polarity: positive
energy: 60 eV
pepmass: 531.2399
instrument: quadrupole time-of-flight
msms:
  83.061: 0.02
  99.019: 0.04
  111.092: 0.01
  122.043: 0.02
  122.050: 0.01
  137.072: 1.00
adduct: [2M+H]+
formula: C11H15N5O3
rdbe: 7
groups: amide, pyrazole
smiles: CCc1c(C(=O)N(C)Cc2noc(O)n2)cnn1C
name: 5-ethyl-N-[(5-hydroxy-1,2,4-oxadiazol-3-yl)methyl]-N,1-dimethyl-1H-pyrazole-4-carboxamide
